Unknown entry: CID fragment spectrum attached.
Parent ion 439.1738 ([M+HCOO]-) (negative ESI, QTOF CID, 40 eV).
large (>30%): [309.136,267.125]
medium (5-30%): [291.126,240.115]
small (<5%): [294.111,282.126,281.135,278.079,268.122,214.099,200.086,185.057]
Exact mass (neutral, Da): 394.1753. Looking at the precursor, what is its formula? C21H23N6O5-. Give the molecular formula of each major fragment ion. 309.136 C17H17N4O2-; 291.126 C17H15N4O-; 267.125 C15H15N4O-; 240.115 C14H14N3O-; 214.099 C12H12N3O-. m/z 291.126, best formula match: C17H15N4O-. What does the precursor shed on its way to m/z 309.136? C4H6N2O3. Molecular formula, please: C20H22N6O3. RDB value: 13. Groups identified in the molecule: amide, methoxy, benzene ring, pyrrolidine, pyrimidine. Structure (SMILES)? COc1ccc(-c2nccc(N3CCC(NC(C)=O)(c4nc(C)no4)C3)n2)cc1.
